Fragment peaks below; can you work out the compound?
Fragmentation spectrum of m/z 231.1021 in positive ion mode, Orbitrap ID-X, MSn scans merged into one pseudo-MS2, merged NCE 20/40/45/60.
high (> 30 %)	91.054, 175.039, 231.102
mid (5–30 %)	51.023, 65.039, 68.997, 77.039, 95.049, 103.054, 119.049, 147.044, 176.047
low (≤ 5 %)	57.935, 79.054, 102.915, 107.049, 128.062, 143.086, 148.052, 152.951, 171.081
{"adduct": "[M+H]+", "formula": "C14H14O3", "np_class": "Shikimates and Phenylpropanoids; Coumarins; Simple coumarins", "groups": "phenol; benzene ring; prenyl", "name": "Demethylsuberosin", "smiles": "C(C)(C)=CCc1cc2ccc(=O)oc2cc1O"}
